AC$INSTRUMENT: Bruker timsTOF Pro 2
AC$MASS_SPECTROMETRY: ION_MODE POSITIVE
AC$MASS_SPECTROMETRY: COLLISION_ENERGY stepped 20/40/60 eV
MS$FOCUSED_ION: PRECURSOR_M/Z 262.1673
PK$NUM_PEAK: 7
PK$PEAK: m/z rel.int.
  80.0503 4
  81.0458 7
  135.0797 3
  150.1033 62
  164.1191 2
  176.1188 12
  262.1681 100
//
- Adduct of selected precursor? [M+H]+
- Which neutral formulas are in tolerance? C10H20FN5O2 (-0.3 ppm), C12H24ClN3O (-2.9 ppm), C13H19N5O (+4.1 ppm), C12H23NO5 (+9.2 ppm); 8 CHNOPSFCl formulas within 10 ppm
- Neutral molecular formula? C13H19N5O
- Key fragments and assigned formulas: 176.1188 C10H14N3+; 150.1033 C8H12N3+; 81.0458 C4H5N2+
- Detected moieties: urea; pyrimidine
- Suggested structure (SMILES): CC(C)c1nccc(N2CC(N3CCNC3=O)C2)n1
- Known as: 1-{1-[2-(propan-2-yl)pyrimidin-4-yl]azetidin-3-yl}imidazolidin-2-one
